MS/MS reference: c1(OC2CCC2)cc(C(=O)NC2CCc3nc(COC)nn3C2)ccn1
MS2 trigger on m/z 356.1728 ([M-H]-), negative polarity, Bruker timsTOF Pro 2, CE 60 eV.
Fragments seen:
93.023:100 94.030:10 94.042:6 96.058:4 120.044:7 120.056:3 125.060:4 132.056:4 136.040:3 148.077:38 164.083:12 190.088:3
